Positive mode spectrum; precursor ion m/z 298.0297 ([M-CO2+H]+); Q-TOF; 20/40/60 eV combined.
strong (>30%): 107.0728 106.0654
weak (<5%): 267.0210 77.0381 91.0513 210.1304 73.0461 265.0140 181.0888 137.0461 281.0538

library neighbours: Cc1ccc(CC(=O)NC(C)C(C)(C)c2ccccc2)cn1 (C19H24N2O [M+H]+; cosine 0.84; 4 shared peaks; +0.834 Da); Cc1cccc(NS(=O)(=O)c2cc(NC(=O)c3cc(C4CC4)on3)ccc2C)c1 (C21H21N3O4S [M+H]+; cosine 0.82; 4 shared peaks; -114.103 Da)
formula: C14H12ClNO5S
smiles: Cc1cc(NS(=O)(=O)c2cccc(Cl)c2O)ccc1C(=O)O
